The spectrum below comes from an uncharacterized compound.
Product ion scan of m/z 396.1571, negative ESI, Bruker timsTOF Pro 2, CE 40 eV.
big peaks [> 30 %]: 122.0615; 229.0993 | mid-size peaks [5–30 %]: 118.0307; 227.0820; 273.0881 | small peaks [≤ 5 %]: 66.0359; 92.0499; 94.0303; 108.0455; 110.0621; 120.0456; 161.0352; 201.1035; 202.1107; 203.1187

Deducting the [M-H]- adduct from the precursor gives 396.1571 + 1.0073 = 397.1644 Da.
Searched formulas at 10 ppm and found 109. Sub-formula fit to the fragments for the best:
C14H23N9O3S -0.2 ppm, 100%
C17H19F4N7 +1.4 ppm, 100%
C21H23N3O5 +1.5 ppm, 100%
While C21H23N3O5 and C17H19F4N7 explain an equal share of the peaks, the assignment goes to C21H23N3O5 (+1.5 ppm, RDBE 12).
Here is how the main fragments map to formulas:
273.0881 C14H13N2O4-, loss of C7H9NO
229.0993 C13H13N2O2-, loss of C8H9NO3
227.0820 C13H11N2O2-, loss of C8H11NO3
201.1035 C12H13N2O-, loss of C9H9NO4
122.0615 C7H8NO-, loss of C14H14N2O4
118.0307 C7H4NO-, loss of C14H18N2O4
66.0359 C4H4N-, loss of C17H18N2O5
Structural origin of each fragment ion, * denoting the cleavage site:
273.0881 *C(=O)Nc1ccc(C(=O)N2CCC(C(=O)O)CC2)cc1
201.1035 *Nc1ccc(C(=O)N2CCC(*)CC2)cc1
122.0615 *c1noc2c1CCCC2
Assigned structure O=C(Nc1ccc(C(=O)N2CCC(C(=O)O)CC2)cc1)c1noc2c1CCCC2; molecular formula C21H23N3O5.
